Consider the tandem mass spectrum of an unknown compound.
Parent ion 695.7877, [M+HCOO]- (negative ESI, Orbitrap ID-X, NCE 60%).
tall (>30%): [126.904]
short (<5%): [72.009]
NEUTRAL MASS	650.7901
PRECURSOR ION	C16H13I3NO6-
FRAGMENTS	126.904 I-
DIAGNOSTIC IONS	126.904 = iodide
FORMULA	C15H12I3NO4
RDBE	9
CLASS	Organic acids and derivatives > Carboxylic acids and derivatives > Amino acids, peptides, and analogues
NP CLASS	Amino acids and Peptides; Small peptides; Aminoacids
GROUPS	carboxylic acid, phenol, primary amine, benzene ring
NAME	liothyronine
SMILES	NC(Cc1cc(I)c(Oc2ccc(O)c(I)c2)c(I)c1)C(=O)O
REPORTED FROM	Homo sapiens
